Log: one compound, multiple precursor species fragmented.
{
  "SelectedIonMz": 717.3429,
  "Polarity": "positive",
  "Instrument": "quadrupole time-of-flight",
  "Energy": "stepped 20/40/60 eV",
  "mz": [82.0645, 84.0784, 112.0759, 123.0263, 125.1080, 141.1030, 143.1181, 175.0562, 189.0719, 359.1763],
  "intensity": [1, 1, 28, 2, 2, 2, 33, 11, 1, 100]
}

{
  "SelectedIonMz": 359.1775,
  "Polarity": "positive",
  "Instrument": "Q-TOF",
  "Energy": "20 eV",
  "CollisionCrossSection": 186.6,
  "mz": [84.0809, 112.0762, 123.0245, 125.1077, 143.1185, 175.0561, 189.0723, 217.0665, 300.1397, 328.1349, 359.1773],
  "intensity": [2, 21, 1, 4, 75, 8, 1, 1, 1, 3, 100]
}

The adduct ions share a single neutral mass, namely 358.1678 from 717.3429 as [2M+H]+, 358.1702 from 359.1775 as [M+H]+.
Q: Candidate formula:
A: C20H23FN2O3
Q: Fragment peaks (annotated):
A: from the [M+H]+ precursor, 175.0561 C11H8FO+; 143.1185 C7H15N2O+; 125.1077 C7H13N2+; 112.0762 C6H10NO+
Q: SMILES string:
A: C1CN(C(=O)CCc2ccc(-c3ccccc3F)o2)CCC1C(=O)NC
Q: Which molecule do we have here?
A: 1-{3-[5-(2-fluorophenyl)furan-2-yl]propanoyl}-N-methylpiperidine-4-carboxamide
